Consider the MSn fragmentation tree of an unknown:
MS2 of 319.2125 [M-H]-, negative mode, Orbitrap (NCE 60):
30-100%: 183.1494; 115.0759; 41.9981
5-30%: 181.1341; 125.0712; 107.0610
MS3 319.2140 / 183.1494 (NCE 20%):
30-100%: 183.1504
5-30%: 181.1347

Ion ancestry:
C17H27N4O2-, minus C7H8N2O gives C10H19N2O-
1. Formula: C17H28N4O2
2. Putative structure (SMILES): Cc1n[nH]c(C)c1CC(=O)N1CCC(C(=O)NCC(C)C)CC1
